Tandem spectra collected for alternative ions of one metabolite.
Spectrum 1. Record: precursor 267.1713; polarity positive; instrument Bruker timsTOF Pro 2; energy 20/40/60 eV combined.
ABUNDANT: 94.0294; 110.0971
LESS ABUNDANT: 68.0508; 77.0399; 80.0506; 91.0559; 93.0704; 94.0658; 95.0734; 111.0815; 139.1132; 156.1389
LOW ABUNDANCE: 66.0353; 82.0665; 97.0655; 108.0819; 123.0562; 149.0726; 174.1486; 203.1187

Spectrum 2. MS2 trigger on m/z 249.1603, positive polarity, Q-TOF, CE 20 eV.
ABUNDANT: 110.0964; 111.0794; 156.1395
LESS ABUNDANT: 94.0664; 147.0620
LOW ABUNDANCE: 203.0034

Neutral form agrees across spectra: 266.1640 from 267.1713 as [M+H]+; 266.1636 from 249.1603 as [M+H-H2O]+.
FORMULA: C14H22N2O3
FRAGMENTS: from the [M+H-H2O]+ precursor, 156.1395 C9H18NO+, 111.0794 C7H11O+, 110.0964 C7H12N+, 94.0664 C6H8N+
SMILES: CCOC1CC(O)(CNC(=O)c2ccc[nH]2)C1(C)C
